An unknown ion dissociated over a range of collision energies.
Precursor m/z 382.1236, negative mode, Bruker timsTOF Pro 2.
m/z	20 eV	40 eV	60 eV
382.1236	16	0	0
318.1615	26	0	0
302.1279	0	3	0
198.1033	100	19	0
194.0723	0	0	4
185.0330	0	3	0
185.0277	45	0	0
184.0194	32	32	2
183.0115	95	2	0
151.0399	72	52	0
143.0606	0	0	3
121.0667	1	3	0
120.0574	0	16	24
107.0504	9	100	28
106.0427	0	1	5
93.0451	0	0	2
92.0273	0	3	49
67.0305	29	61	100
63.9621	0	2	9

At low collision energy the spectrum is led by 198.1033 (C12H12N3-); at high energy, 67.0305 (C3H3N2-) takes over.
1. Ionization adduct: [M-H]-
2. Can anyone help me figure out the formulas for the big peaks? 198.1033 C12H12N3-; 185.0277 C8H9O3S-; 183.0115 C8H7O3S-; 120.0574 C6H6N3-; 107.0504 C7H7O-; 67.0305 C3H3N2-
3. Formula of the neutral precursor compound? C20H21N3O3S
4. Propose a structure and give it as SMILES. c12ccccc1CC(n1ccnc1)CN2S(=O)(=O)Cc1cccc(OC)c1
